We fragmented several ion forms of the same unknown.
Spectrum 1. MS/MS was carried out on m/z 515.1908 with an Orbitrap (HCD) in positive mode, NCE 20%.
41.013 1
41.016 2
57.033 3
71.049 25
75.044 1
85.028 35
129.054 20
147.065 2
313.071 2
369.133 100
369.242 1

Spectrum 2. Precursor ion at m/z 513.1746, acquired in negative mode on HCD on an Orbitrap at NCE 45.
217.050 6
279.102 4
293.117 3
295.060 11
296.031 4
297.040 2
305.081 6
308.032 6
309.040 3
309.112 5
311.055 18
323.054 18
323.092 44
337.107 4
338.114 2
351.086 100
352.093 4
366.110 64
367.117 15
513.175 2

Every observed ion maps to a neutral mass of 514.1835 from 515.1908 as [M+H]+, 514.1819 from 513.1746 as [M-H]-.
{"formula": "C27H30O10", "fragments": "from the [M+H]+ precursor, 369.133 C21H21O6+, 129.054 C6H9O3+, 85.028 C4H5O2+, 71.049 C4H7O+", "np_class": "Shikimates and Phenylpropanoids; Flavonoids", "name": "Baohuoside I", "smiles": "COc1ccc(-c2oc3c(CC=C(C)C)c(O)cc(O)c3c(=O)c2OC2OC(C)C(O)C(O)C2O)cc1", "reported_from": "Epimedium sagittatum, Epimedium pubescens and others"}
